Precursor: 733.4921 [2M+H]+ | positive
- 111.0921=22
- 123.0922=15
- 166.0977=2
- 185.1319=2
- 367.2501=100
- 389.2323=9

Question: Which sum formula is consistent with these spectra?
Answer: C22H30N4O
Question: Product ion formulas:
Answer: 367.2501 C22H31N4O+, 123.0922 C7H11N2+, 111.0921 C6H11N2+
Question: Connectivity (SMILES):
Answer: Cc1nn(C)c(C)c1CNC(=O)NC1CC2CCC(C)(C)c3cccc1c32
Question: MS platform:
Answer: Bruker timsTOF Pro 2
Question: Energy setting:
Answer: stepped 20/40/60 eV
Question: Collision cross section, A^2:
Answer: 279.7
